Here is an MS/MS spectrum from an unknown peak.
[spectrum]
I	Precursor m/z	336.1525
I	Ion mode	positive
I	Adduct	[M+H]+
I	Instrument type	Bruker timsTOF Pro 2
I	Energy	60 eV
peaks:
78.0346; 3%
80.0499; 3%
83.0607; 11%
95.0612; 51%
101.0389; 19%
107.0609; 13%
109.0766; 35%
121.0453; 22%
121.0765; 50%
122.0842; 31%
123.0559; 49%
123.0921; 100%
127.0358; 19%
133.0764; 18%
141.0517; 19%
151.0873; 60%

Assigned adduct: [M+H]+. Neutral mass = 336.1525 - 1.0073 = 335.1452 Da.
formula_candidates=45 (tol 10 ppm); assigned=C17H19F2N3O2; error=+2.1 ppm; rdbe=9
Fragment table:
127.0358 C7H5F2+, loss of C10H15N3O2
123.0921 C7H11N2+, loss of C10H9F2NO2
122.0842 C7H10N2+, loss of C10H10F2NO2
121.0765 C7H9N2+, loss of C10H11F2NO2
121.0453 C8H6F+, loss of C9H14FN3O2
109.0766 C6H9N2+, loss of C11H11F2NO2
101.0389 C8H5+, loss of C9H15F2N3O2
Structural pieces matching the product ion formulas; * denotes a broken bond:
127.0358 *Cc1cc(F)ccc1F
Best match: Cc1c[nH]c(C2(NC(=O)CCc3cc(F)ccc3F)CCOC2)n1 [C17H19F2N3O2]
